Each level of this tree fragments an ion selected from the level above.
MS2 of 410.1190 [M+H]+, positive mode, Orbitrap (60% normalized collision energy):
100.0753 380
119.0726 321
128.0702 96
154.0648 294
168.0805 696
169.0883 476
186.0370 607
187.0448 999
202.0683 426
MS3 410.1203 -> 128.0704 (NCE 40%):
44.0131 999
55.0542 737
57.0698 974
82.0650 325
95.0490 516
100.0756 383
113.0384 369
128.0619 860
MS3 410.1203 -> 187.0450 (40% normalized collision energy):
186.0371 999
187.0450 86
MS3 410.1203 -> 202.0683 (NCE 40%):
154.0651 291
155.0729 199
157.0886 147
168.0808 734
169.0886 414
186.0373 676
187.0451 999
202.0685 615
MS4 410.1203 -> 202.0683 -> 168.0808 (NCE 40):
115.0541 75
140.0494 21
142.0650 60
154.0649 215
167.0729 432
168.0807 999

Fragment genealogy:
C18H24N3O4S2+ -(C12H14N2O2S2)-> C6H10NO2+
Formula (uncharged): C18H23N3O4S2
Enter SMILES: CC(NC(=O)CCCCC(N)=O)c1ccccc1NS(=O)(=O)c1cccs1
